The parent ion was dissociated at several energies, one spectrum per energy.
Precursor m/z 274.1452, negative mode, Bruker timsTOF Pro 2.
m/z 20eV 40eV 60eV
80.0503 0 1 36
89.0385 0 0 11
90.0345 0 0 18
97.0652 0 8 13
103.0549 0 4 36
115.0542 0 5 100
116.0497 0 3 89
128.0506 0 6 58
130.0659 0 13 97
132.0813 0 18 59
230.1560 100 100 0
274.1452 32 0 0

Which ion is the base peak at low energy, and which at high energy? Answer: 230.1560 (C15H20NO-) and 115.0542 (C9H7-), respectively.
Adduct	[M-H]-
Fragments	230.1560 C15H20NO-, 132.0813 C9H10N-, 130.0659 C9H8N-, 128.0506 C9H6N-, 116.0497 C8H6N-, 115.0542 C9H7-, 103.0549 C8H7-, 97.0652 C6H9O-
Formula	C16H21NO3
Smiles	CC(C)(C)CC(=O)N1CCCc2c(C(=O)O)cccc21
